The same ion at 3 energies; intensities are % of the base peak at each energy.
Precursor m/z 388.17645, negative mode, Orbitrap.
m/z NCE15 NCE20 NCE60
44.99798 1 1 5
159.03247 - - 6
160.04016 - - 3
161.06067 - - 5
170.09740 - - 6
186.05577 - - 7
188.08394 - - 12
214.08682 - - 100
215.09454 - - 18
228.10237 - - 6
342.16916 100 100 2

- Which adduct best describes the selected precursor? [M+HCOO]-
- Exercise: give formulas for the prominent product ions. 215.09454 C13H13NO2-; 214.08682 C13H12NO2-; 188.08394 C12H12O2-
- From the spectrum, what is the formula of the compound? C20H25NO4
- What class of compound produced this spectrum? Phenol ethers / Anisoles
- Structure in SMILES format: COc1ccc(C2(C#N)CCC(C(=O)O)CC2)cc1OC1CCCC1
- Compound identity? Cilomilast
